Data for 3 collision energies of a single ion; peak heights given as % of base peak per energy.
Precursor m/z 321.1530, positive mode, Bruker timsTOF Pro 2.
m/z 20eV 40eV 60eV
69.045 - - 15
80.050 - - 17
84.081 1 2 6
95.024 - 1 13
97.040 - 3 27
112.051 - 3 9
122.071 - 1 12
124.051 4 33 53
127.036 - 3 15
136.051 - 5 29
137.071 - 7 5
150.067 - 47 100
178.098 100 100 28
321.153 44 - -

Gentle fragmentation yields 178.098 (C9H12N3O+) as the main ion, while stronger fragmentation makes 150.067 (C7H8N3O+) the main ion.
Fragmented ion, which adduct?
[M+H]+
Identify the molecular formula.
C16H18F2N4O
Tentative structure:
O=c1[nH]ccnc1N1CCCC(NCc2cc(F)ccc2F)C1
